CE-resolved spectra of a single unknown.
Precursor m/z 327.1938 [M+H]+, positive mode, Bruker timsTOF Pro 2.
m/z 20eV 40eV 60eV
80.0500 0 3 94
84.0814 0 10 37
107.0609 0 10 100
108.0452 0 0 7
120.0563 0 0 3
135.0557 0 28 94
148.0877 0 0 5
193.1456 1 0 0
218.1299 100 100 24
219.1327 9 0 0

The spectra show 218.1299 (C12H16N3O+) as the strongest signal at low energy, with 107.0609 (C6H7N2+) taking its place at high energy.
Main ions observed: 218.1299 C12H16N3O+; 135.0557 C7H7N2O+; 107.0609 C6H7N2+; 84.0814 C5H10N+; 80.0500 C5H6N+. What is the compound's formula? C17H22N6O. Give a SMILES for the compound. O=C(c1c[nH]nc1C1CC1)N1CCCC1Cn1cc(C2CC2)nn1. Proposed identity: 4-cyclopropyl-1-{[(2S)-1-(3-cyclopropyl-1H-pyrazole-4-carbonyl)pyrrolidin-2-yl]methyl}-1H-1,2,3-triazole.
